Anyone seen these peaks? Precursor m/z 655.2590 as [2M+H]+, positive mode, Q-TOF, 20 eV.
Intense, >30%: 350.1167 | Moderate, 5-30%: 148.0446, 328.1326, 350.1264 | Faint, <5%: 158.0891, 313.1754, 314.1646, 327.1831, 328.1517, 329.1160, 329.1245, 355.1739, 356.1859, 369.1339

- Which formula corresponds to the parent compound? C14H21N3O4S
- Annotate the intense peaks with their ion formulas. 328.1326 C14H22N3O4S+
- Elucidated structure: COc1ncc(C)cc1NC(=O)CC1CS(=O)(=O)CCN1C
- Molecule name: N-(2-methoxy-5-methylpyridin-3-yl)-2-(4-methyl-1,1-dioxo-1lambda6-thiomorpholin-3-yl)acetamide
